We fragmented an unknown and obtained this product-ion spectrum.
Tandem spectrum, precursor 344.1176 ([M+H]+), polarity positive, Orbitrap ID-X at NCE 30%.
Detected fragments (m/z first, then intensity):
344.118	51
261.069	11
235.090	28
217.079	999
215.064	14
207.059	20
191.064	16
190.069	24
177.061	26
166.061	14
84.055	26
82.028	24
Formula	C16H17N5O2S
Smiles	Cc1ccc(C)c2sc(N3CC(OC(=O)c4cn(C)nn4)C3)nc12
